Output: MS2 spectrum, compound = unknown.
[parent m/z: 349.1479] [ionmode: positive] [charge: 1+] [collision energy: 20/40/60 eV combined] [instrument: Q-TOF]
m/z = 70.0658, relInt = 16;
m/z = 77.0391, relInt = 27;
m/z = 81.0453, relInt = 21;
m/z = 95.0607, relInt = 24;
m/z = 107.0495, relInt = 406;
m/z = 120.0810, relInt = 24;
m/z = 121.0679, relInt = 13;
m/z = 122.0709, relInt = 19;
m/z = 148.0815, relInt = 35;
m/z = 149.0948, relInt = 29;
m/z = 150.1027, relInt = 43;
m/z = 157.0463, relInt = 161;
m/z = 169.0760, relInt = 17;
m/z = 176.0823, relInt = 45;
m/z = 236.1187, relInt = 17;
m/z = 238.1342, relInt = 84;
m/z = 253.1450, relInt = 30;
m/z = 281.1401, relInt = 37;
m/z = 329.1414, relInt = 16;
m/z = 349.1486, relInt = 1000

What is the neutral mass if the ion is [M+H]+? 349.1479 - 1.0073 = 348.1406 Da.
Formula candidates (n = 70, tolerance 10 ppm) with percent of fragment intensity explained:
C10H18F2N10S +0.4 ppm, 100%
C14H19F3N4O3 -0.9 ppm, 98%
C18H22FN2O2P +1.0 ppm, 100%
C17H18F2N4O2 +2.4 ppm, 100%
C12H19ClF2N8 +4.9 ppm, 98%
Peak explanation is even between C17H18F2N4O2 and C10H18F2N10S. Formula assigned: C17H18F2N4O2 (+2.4 ppm, RDBE 10).
The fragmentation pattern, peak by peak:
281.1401 C16H17N4O+, loss of CH2F2O
176.0823 C9H10N3O+, loss of C8H9F2NO
157.0463 C8H7F2O+, loss of C9H12N4O
150.1027 C8H12N3+, loss of C9H7F2NO2
107.0495 C7H7O+, loss of C10H12F2N4O; hydroxybenzyl
Explained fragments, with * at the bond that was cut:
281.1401 *c1ccc(CNC(=O)c2ccc(N3CCCC3)nn2)cc1
176.0823 *C(=O)c1ccc(N2CCCC2)nn1
157.0463 *Cc1ccc(OC(F)F)cc1
150.1027 *c1ccc(N2CCCC2)nn1
What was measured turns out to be O=C(NCc1ccc(OC(F)F)cc1)c1ccc(N2CCCC2)nn1, i.e. C17H18F2N4O2.
